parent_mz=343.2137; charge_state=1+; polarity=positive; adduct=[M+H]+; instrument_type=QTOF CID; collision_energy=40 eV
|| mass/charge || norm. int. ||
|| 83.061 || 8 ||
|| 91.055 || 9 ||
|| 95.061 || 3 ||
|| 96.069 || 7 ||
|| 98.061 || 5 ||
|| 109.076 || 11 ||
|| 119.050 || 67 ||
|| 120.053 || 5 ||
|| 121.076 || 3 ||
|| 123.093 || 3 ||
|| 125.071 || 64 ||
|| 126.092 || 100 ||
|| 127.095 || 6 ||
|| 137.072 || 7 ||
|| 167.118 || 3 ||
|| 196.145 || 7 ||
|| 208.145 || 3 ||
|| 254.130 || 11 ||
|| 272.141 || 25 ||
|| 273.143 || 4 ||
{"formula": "C19H26N4O2", "rdbe": "9", "smiles": "CCN1CCOC(CNC(=O)c2cccc(C)c2)C1c1cncn1C"}
